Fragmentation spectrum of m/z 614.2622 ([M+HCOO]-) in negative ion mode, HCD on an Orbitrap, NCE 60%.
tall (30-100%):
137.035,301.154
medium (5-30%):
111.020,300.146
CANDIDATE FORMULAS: C32H35N5O5 (+0.3 ppm), C25H41ClN7O4P (-1.1 ppm), C27H44ClF3NO4P (-1.5 ppm), C30H40N3O6P (-2.6 ppm); 183 CHNOPSFCl formulas within 5 ppm
FORMULA: C32H35N5O5
FRAGMENTS: 137.035 C6H5N2O2-
NAME: ML-18
SMILES: COc1ccc(C2(CNC(=O)C(Cc3c[nH]c4ccccc34)NC(=O)Nc3ccc([N+](=O)[O-])cc3)CCCCC2)cc1
